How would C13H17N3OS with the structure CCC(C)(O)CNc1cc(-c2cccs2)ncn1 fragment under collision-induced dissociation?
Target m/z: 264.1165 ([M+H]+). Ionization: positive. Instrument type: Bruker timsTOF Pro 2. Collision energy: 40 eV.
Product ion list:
110.007 20
134.007 28
151.034 38
178.045 100 C8H8N3S+
190.045 51 C9H8N3S+
215.065 25 C12H11N2S+
216.061 16 C11H10N3S+
246.107 41 C13H16N3S+
